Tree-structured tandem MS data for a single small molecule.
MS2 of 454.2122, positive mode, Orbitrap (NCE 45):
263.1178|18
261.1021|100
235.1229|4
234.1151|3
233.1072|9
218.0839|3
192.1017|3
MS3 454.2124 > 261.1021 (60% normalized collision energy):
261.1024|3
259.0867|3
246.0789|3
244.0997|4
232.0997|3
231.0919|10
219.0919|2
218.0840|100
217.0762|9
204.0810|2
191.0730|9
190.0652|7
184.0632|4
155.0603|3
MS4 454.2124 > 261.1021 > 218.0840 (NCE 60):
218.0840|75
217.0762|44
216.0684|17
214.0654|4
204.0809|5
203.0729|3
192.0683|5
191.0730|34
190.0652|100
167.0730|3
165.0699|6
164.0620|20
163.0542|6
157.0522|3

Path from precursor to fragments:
C28H28N3O3+ -(C11H15NO2)-> C17H13N2O+ -(C2H3O)-> C15H10N2+
Adduct	[M+H]+
Formula	C28H27N3O3
Name	SIS3 free base
Smiles	COc1cc2c(cc1OC)CN(C(=O)C=Cc1c(-c3ccccc3)n(C)c3ncccc13)CC2
